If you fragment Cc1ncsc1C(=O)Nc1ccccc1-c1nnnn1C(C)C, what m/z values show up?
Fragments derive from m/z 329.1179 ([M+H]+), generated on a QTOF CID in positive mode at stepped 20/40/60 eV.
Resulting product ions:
70.996/42
98.007/134 C4H4NS+
126.001/999 C5H4NOS+
145.040/54
244.055/37
287.072/48 C12H11N6OS+
329.118/90 C15H17N6OS+
Collision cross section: 174.0
